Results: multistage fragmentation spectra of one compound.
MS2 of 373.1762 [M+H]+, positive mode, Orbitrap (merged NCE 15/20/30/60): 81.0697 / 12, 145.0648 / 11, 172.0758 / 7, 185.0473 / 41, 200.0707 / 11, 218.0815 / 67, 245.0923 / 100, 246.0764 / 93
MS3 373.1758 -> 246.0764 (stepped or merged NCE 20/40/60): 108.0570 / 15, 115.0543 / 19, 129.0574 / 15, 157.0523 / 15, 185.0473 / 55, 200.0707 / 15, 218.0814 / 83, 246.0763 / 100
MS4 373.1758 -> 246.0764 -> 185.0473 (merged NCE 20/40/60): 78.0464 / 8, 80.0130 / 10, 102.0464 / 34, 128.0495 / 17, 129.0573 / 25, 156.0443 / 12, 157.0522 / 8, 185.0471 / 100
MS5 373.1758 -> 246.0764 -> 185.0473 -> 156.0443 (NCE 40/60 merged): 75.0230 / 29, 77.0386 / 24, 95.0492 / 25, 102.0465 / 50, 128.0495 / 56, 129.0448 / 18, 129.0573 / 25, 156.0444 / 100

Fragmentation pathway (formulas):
C20H25N2O5+ -(C7H13NO)-> C13H12NO4+ -(C2H5O2)-> C11H7NO2+ -(CHO)-> C10H6NO+
From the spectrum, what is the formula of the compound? C20H24N2O5
Compound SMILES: c1(C(=O)NC2(CCO)CCOCC2)ccc(Oc2cccc(OC)c2)cn1
